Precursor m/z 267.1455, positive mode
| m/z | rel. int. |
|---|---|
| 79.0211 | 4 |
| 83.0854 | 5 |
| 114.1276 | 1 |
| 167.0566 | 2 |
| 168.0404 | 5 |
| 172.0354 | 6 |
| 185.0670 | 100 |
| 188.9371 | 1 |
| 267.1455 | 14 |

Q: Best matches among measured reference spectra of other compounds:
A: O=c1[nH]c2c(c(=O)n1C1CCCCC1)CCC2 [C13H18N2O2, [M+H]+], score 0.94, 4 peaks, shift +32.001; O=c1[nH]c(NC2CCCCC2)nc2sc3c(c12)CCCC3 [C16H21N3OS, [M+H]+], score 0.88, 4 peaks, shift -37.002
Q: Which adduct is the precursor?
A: [M+H]+
Q: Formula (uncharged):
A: C12H18N4O3
Q: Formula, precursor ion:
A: C12H19N4O3+
Q: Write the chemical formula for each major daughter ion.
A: 185.0670 C6H9N4O3+, 168.0404 C6H6N3O3+, 83.0854 C6H11+
Q: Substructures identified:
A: amide; pyrimidine
Q: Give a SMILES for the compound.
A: O=c1[nH]c(C(=O)N(C)C2CCCCC2)c(N)c(=O)[nH]1
Q: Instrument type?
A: Orbitrap ID-X
Q: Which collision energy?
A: 15% (normalized)
